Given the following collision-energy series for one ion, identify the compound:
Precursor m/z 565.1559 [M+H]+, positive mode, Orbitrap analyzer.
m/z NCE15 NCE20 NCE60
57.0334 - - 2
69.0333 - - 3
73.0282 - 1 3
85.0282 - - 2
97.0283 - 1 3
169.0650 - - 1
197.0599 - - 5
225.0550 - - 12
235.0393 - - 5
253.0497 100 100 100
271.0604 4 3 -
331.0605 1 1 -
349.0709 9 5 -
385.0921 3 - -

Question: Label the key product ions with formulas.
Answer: 253.0497 C15H9O4+; 225.0550 C14H9O3+
Question: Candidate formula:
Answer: C26H28O14
Question: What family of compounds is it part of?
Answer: Anthraquinones
Question: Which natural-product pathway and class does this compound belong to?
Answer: Polyketides; Polycyclic aromatic polyketides
Question: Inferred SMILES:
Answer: O=C1c2ccccc2C(=O)c2c1cc(OC1OC(COC3OCC(O)C(O)C3O)C(O)C(O)C1O)c(CO)c2O
Question: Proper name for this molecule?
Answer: Lucidin-3-O-primveroside
